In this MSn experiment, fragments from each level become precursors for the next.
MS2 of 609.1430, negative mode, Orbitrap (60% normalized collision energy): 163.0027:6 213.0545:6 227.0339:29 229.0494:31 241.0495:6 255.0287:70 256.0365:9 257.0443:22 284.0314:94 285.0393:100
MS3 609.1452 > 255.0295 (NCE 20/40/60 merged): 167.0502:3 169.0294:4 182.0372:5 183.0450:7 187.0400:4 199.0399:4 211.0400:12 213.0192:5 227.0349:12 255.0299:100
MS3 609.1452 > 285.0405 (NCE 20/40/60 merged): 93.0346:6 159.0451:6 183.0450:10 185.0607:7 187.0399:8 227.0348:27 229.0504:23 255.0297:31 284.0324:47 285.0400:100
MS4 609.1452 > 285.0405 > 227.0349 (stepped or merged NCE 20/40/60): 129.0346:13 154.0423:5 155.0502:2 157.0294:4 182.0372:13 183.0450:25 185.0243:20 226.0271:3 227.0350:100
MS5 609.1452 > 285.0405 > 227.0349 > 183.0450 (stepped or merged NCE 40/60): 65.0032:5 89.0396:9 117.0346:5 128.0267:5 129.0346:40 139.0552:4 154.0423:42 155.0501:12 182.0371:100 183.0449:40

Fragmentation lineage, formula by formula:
C27H29O16- -(C13H22O11)-> C14H7O5-
C27H29O16- -(C12H20O10)-> C15H9O6- -(C2H2O2)-> C13H7O4- -(CO2)-> C12H7O2-
{"adduct": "[M-H]-", "formula": "C27H30O16", "class": "Phenylpropanoids and polyketides / Flavonoids", "np_class": "Shikimates and Phenylpropanoids > Flavonoids", "smiles": "O=c1c(OC2OC(COC3OC(CO)C(O)C(O)C3O)C(O)C(O)C2O)c(-c2ccc(O)cc2)oc2cc(O)cc(O)c12", "name": "Kaempferol 3-O-gentiobioside", "reported_from": "Senna alata, Tribulus terrestris, Meconopsis horridula and 5 more"}
